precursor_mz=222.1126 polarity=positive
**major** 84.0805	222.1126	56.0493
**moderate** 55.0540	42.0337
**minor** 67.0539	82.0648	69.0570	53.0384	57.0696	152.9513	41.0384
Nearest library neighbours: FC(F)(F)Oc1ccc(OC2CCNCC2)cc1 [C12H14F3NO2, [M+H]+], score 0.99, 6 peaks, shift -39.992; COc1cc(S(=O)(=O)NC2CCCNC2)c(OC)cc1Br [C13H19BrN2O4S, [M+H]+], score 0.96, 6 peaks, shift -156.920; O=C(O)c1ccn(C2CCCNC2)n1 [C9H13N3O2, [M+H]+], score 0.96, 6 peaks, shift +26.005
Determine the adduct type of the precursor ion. [M+H]+
Which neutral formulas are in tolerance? C12H15NO3 (+0.6 ppm), C10H17F2NS (+1.6 ppm), C7H16ClN5O (+4.5 ppm), C9H16FNO4 (-4.6 ppm)
Formula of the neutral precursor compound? C12H15NO3
Functional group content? carboxylic acid; secondary amine; benzene ring; piperidine
Please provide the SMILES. O=C(O)c1ccc(OC2CCNCC2)cc1
Proper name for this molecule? 4-(4-piperidinyloxy)benzoic acid
Which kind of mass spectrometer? Orbitrap ID-X
CE: merged NCE 20/30/60
